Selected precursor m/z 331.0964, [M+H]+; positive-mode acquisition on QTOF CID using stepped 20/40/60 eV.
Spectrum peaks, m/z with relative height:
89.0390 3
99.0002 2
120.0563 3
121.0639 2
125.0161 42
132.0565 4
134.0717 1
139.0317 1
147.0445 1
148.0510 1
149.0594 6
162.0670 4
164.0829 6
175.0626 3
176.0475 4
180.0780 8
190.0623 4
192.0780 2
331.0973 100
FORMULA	C16H15ClN4O2
GROUPS	amide, methoxy, benzene ring, pyridine, pyrazole, aryl chloride
SMILES	COc1c(C(=O)NCc2ccccc2Cl)cnc2c1cnn2C
